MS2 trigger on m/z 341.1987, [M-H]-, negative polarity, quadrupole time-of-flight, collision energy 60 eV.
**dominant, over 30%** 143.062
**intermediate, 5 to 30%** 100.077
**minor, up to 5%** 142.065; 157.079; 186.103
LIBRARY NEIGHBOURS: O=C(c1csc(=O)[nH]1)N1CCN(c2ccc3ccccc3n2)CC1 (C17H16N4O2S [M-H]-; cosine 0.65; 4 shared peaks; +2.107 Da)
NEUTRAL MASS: 342.2056
CANDIDATE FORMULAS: C19H26N4O2 (+1.2 ppm), C18H30O6 (+5.1 ppm), C13H28F2N4O4 (-5.5 ppm), C12H31FN6S2 (+7.0 ppm), C15H32ClFN2O3 (-7.5 ppm); 33 CHNOPSFCl formulas within 10 ppm
FORMULA: C19H26N4O2
PRECURSOR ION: C19H25N4O2-
GROUPS: amide, benzene ring, pyridine
SMILES: c1cc(NCCNC(=O)CCNC(=O)C(C)(C)C)nc2ccccc12
